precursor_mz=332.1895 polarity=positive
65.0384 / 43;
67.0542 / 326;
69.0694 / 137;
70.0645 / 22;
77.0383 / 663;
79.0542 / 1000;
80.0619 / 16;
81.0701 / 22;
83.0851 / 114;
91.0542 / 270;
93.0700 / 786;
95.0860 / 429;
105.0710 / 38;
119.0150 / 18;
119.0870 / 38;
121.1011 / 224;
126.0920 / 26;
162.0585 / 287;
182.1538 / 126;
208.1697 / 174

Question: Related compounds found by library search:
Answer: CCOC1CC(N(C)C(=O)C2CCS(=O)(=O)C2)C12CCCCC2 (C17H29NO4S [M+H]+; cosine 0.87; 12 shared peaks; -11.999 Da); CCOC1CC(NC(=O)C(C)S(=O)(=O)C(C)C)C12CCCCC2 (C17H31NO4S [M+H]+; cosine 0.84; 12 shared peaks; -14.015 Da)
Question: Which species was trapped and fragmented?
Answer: [M+H]+
Question: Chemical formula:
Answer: C16H29NO4S
Question: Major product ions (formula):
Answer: 162.0585 C6H12NO2S+; 121.1011 C9H13+; 95.0860 C7H11+; 93.0700 C7H9+; 91.0542 C7H7+; 79.0542 C6H7+; 77.0383 C6H5+; 67.0542 C5H7+
Question: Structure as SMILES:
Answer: COCCN(C(=O)CCC1CCCCC1)C1CCS(=O)(=O)C1
Question: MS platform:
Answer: Bruker timsTOF Pro 2
Question: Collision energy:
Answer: 60 eV
Question: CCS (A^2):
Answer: 183.3
